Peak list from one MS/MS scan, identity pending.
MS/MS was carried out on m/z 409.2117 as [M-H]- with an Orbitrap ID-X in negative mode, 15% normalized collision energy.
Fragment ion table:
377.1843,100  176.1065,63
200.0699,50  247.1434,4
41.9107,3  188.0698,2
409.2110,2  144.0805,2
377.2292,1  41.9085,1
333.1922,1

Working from [M-H]-: M = 409.2117 + 1.0073 = 410.2190 Da.
40 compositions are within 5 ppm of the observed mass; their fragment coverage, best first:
C17H27FN8O3 -0.1 ppm, 98%
C18H31N6O3P -1.3 ppm, 98%
C19H31ClN6O2 -1.8 ppm, 98%
C24H30N2O4 -3.9 ppm, 98%
Rather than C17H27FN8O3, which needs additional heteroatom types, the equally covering C24H30N2O4 is selected (-3.9 ppm, RDBE 11).
The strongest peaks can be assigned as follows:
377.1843 C23H25N2O3-, loss of methanol (CH4O)
247.1434 C14H19N2O2-, loss of C10H10O2
200.0699 C12H10NO2-, loss of C12H19NO2
176.1065 C11H14NO-, loss of C13H15NO3
Fragment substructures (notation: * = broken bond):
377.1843 *C(=O)C(Cc1ccccc1)NC(=O)CCNC(=O)c1ccc(C(C)(C)C)cc1
247.1434 *NC(=O)CCNC(=O)c1ccc(C(C)(C)C)cc1
200.0699 *CCC(=O)NC(Cc1ccccc1)C(*)=O
176.1065 *NC(=O)c1ccc(C(C)(C)C)cc1
The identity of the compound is COC(=O)C(Cc1ccccc1)NC(=O)CCNC(=O)c1ccc(C(C)(C)C)cc1, formula C24H30N2O4.
